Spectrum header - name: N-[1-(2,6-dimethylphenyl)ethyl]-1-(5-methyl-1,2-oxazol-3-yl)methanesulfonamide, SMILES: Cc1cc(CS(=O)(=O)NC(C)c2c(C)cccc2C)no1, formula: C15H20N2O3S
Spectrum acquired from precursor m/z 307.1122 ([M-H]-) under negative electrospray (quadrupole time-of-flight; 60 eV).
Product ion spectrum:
s (30-100%)	63.962 [O2S-] / 78.973 [HNO2S-] / 82.029 [C4H4NO-] / 130.067 [C9H8N-]
m (5-30%)	78.035 [C5H4N-] / 105.071 [C8H9-]
CCS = 170.5
